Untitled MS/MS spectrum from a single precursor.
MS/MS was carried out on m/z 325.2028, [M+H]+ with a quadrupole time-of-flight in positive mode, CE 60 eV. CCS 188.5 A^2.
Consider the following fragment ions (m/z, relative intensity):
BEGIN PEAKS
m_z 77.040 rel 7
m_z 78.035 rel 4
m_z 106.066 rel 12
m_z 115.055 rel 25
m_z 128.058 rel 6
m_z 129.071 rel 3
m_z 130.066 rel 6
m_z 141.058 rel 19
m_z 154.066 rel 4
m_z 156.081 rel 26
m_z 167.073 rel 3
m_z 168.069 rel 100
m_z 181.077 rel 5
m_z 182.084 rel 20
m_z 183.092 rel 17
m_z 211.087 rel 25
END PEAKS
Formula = C19H24N4O
Smiles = CN1CCC(NC(=O)c2ccc(N(C)c3ccccc3)nc2)CC1
